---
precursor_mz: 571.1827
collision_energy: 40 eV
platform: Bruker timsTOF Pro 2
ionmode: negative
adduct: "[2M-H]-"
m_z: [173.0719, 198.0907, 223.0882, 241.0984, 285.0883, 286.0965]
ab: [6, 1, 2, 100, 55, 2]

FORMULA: C15H14N2O4
PRECURSOR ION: C30H27N4O8-
FRAGMENTS: 285.0883 C15H13N2O4-, 241.0984 C14H13N2O2-, 173.0719 C10H9N2O-
RDBE: 10
SMILES: O=C(O)C1(C(=O)NCc2cc(=O)[nH]c3ccccc23)CC1
